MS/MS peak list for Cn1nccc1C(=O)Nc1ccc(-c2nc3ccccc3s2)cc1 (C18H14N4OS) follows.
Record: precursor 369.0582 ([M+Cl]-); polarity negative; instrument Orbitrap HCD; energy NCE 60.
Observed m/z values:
intense (> 30 %):
54.0343	81.0452 [C4H5N2-]
moderate (5–30 %):
41.9980 [CNO-]	225.0477	251.0274	80.9799
